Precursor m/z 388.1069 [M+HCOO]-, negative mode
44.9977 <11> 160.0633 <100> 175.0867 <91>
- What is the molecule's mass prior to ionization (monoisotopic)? 343.1088
- Candidate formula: C18H18ClN3O2
- Looking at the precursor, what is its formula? C19H19ClN3O4-
- Top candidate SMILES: CN1C(=O)CCc2cc(NC(=O)NCc3ccc(Cl)cc3)ccc21
- MS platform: Orbitrap ID-X
- CE: NCE 60%
